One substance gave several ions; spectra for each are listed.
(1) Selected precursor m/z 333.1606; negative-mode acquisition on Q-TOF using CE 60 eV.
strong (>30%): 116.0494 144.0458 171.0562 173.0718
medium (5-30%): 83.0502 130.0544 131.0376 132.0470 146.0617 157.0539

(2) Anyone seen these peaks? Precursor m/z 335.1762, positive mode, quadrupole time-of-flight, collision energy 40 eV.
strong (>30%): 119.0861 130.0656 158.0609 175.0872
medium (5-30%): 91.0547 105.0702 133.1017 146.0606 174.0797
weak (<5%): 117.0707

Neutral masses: 334.1679 from 333.1606 as [M-H]-; 334.1689 from 335.1762 as [M+H]+.
1. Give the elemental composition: C21H22N2O2
2. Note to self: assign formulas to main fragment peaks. from the [M+H]+ precursor, 175.0872 C10H11N2O+, 158.0609 C10H8NO+, 133.1017 C10H13+, 130.0656 C9H8N+, 119.0861 C9H11+
3. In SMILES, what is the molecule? CCc1ccc(CCC(=O)NCc2cc(=O)[nH]c3ccccc23)cc1
